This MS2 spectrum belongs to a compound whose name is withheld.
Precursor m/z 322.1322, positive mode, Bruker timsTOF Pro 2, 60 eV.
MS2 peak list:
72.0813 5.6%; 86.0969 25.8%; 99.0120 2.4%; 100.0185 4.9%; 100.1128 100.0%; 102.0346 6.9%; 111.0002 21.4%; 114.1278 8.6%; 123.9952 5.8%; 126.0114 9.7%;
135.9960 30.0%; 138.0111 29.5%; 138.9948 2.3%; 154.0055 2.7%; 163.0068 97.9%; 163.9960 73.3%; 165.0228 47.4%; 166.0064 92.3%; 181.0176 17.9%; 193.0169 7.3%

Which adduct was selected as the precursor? [M+H]+. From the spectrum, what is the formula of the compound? C16H20ClN3O2. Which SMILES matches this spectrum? CCCN(CCC)C(=O)Cn1cnc2ccc(Cl)cc2c1=O.
